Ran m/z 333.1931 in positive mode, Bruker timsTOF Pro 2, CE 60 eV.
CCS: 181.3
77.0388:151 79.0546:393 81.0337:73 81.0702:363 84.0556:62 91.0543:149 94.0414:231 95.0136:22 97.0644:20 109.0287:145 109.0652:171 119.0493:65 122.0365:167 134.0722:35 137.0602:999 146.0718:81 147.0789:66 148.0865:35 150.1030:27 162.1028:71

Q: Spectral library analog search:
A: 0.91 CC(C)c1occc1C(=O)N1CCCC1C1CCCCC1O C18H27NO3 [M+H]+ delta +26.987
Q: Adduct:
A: [M+H]+
Q: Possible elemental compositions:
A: C12H27F3N4OS (+0.2 ppm), C17H24N4O3 (+3.0 ppm), C14H28N4O3S (-7.2 ppm), C22H24N2O (-9.2 ppm); 24 CHNOPSFCl formulas within 10 ppm
Q: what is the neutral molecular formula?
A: C17H24N4O3
Q: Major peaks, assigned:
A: 137.0602 C8H9O2+, 81.0702 C6H9+, 79.0546 C6H7+
Q: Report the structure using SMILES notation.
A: CC(C)c1occc1C(=O)NCC1CC(c2nncn2C)CC1O
